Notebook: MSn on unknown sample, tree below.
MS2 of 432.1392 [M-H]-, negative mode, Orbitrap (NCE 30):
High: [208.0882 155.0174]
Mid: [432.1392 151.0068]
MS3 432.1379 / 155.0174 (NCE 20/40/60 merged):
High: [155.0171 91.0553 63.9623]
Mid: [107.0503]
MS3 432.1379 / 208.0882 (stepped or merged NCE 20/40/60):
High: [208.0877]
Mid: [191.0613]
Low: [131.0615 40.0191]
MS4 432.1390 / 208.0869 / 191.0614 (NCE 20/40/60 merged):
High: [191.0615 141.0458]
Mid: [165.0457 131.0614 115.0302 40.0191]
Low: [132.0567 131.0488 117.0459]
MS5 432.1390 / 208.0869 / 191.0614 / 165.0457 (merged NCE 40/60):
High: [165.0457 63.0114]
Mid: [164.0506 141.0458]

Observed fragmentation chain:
C24H22N3O3S-, minus C17H15N3O gives C7H7O2S-
C24H22N3O3S-, minus C11H12O3S gives C13H10N3-, minus H3N gives C13H7N2-, minus C2H2 gives C11H5N2-
Formula	C24H23N3O3S
Smiles	Cc1ccc(S(=O)(=O)CCCC(=O)Nc2ccccc2-c2nc3ccccc3[nH]2)cc1
